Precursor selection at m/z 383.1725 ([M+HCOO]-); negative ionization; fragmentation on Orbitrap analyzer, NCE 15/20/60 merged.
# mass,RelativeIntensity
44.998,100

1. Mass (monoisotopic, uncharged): 338.1743
2. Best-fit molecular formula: C19H22N4O2
3. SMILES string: CN1CCN(C(=O)c2ccc(CNC(N)=O)cc2)Cc2ccccc21
